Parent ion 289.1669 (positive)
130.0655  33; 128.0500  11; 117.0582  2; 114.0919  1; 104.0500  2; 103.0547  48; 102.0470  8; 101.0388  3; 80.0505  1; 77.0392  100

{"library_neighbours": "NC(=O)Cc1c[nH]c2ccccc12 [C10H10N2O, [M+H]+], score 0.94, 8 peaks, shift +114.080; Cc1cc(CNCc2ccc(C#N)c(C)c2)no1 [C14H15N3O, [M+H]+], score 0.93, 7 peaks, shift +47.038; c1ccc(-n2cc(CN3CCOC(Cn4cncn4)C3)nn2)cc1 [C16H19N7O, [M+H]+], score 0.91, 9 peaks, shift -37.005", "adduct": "[M+H]+", "neutral_mass": "288.1586", "formula": "C15H20N4O2", "fragments": "77.0392 C6H5+", "smiles": "CC1(CO)COCCN1Cc1cn(-c2ccccc2)nn1", "instrument": "Bruker timsTOF Pro 2", "collision_energy": "60 eV"}
